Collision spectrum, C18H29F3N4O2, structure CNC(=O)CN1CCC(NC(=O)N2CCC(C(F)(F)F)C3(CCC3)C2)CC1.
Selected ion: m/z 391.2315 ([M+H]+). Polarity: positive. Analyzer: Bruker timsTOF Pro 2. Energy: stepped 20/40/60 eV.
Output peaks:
96.0819:47 139.0875:512 192.1005:39 194.1159:35 198.1244:999 200.0892:64 220.0953:75 391.2319:296
